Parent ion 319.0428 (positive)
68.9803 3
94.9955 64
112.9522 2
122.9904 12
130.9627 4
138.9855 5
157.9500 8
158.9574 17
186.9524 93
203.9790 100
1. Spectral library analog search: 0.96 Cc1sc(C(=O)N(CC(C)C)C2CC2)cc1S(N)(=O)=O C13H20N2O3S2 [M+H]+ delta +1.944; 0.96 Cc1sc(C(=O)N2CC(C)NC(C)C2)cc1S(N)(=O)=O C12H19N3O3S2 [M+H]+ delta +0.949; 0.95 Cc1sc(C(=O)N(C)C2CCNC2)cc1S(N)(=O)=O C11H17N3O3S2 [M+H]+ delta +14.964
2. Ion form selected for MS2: [M+H]+
3. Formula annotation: C11H14N2O5S2
4. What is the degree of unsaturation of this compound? 6
5. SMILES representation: Cc1sc(C(=O)N2CCC(C(=O)O)C2)cc1S(N)(=O)=O
6. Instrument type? Bruker timsTOF Pro 2
7. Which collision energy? 40 eV
